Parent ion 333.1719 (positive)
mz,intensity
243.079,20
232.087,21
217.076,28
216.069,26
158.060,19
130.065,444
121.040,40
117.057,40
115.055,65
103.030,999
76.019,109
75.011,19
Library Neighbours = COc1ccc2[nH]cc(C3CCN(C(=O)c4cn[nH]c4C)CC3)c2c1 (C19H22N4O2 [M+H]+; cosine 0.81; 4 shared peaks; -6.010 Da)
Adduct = [M+H]+
Formula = C20H20N4O
Fragments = 130.065 C9H8N+; 103.030 C6H3N2+; 76.019 C5H2N+
Rdbe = 13
Smiles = N#Cc1ccc(C(=O)N2CCc3c(CN4CCCC4)cccc32)nc1
Instrument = Bruker timsTOF Pro 2
Collision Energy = 60 eV
Ccs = 191.3
